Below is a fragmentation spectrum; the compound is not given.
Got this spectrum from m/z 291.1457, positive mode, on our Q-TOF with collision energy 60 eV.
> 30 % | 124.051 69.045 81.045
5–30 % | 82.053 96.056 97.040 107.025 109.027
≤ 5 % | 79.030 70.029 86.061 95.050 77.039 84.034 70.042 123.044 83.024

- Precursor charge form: [M+H]+
- What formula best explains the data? C14H18N4O3
- Annotated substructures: urea, morpholine, furan, pyrazole
- Annotation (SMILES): Cc1ccc(C2COCCN2C(=O)Nc2cnn(C)c2)o1
